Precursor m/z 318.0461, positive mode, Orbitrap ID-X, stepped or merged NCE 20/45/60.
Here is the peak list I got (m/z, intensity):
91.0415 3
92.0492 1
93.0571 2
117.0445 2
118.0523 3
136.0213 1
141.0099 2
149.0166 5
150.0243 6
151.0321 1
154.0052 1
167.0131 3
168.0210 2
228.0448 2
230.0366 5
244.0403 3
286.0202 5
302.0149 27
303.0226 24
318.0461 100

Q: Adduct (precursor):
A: [M+H]+
Q: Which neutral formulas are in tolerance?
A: C14H12N3O2PS (+0.1 ppm), C15H12ClN3OS (-0.4 ppm), C9H11ClF3N3O4 (-0.6 ppm), C12H15NO5S2 (-1.1 ppm), C11H10F2N3O4P (+3.5 ppm); 32 CHNOPSFCl formulas within 5 ppm
Q: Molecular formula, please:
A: C15H12ClN3OS
Q: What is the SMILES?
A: c1(OC)ccc(Cl)cc1-c1n[nH]c(=S)n1-c1ccccc1
Q: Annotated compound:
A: 5-(5-chloro-2-methoxyphenyl)-4-phenyl-2,4-dihydro-3H-1,2,4-triazole-3-thione
